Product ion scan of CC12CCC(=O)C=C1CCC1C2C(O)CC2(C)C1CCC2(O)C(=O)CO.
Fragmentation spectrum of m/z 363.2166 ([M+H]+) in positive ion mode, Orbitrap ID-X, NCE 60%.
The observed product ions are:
over 30%	91.0538,97.0644,105.0694,119.0850,121.0643,131.0850
5 to 30%	79.0538,81.0696,93.0695,107.0850,109.0644,115.0540,117.0696,123.0798,129.0696,143.0850,145.1009,157.1008,169.1007
